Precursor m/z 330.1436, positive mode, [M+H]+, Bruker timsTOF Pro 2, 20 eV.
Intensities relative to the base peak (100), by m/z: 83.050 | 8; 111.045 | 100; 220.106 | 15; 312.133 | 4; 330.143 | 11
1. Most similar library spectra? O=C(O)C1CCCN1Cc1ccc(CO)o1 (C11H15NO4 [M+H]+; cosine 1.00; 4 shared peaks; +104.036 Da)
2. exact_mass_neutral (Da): 329.1351
3. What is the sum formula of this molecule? C15H18F3N3O2
4. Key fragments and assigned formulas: 312.133 C15H17F3N3O+; 220.106 C9H13F3N3+; 111.045 C6H7O2+; 83.050 C5H7O+
5. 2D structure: OCc1ccc(CN2CCC(n3ccc(C(F)(F)F)n3)CC2)o1
